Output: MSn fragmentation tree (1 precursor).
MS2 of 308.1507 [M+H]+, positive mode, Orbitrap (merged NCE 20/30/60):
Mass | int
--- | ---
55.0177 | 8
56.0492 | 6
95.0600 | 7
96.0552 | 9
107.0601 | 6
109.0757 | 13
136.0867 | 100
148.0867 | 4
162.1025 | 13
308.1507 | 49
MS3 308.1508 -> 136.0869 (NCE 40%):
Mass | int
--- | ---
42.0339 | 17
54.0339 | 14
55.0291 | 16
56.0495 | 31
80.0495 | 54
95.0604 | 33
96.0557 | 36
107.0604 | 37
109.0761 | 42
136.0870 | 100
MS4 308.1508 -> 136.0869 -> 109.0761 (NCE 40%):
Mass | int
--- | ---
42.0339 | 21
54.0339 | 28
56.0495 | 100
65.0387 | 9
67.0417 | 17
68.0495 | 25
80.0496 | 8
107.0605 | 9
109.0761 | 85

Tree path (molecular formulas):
C17H18N5O+ -(C10H8N2O)-> C7H10N3+ -(CHN)-> C6H9N2+
formula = C17H17N5O
smiles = Cc1cnc(C)c(N2CC(c3nc(-c4ccccc4)no3)C2)n1
